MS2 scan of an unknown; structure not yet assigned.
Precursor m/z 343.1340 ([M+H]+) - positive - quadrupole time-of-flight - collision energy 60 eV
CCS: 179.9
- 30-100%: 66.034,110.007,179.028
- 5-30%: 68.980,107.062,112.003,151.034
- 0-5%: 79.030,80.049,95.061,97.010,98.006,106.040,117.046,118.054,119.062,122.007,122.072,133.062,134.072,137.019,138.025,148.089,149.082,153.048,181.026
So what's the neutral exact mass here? 342.1263. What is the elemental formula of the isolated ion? C16H19N6OS+. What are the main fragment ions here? 179.028 C8H7N2OS+; 151.034 C7H7N2S+; 134.072 C7H8N3+; 107.062 C6H7N2+; 80.049 C5H6N+; 79.030 C4H3N2+; 66.034 C4H4N+. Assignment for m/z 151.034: C7H7N2S+. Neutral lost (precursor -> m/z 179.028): C8H12N4. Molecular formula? C16H18N6OS. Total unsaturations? 11. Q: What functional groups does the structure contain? amide, aniline nitrogen, piperazine, thiophene, pyrazole, pyrimidine. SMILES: Cc1nn(C)c2sc(C(=O)N3CCN(c4ncccn4)CC3)cc12.
